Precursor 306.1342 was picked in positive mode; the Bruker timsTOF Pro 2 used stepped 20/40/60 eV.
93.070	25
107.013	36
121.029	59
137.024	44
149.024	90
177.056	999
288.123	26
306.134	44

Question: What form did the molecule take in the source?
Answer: [M+H]+
Question: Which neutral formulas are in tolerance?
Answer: C16H19NO5 (+2.0 ppm), C10H21F2NO7 (-5.5 ppm), C11H17F2N5O3 (-9.9 ppm); 30 CHNOPSFCl formulas within 10 ppm
Question: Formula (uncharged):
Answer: C16H19NO5
Question: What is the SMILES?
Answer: O=C(O)CC1CCCN1C(=O)c1ccc2c(c1)OCCCO2
